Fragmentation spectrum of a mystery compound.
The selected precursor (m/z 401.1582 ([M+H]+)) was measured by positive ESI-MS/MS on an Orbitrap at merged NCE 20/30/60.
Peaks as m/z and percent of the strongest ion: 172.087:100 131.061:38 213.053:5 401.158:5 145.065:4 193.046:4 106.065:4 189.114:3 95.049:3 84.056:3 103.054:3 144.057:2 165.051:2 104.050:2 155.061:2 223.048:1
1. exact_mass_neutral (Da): 400.1511
2. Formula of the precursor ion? C21H20F3N4O+
3. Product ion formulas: 213.053 C11H8F3O+; 193.046 C11H7F2O+; 172.087 C10H10N3+; 145.065 C10H9O+; 106.065 C7H8N+
4. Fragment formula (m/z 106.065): C7H8N+
5. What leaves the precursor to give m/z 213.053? C10H12N4
6. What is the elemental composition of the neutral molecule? C21H19F3N4O
7. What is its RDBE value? 13
8. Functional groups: amide; benzene ring; trifluoromethyl
9. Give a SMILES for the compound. Cc1nc(C(NC(=O)C2CC2c2ccc(C(F)(F)F)cc2)c2ccccc2)n[nH]1
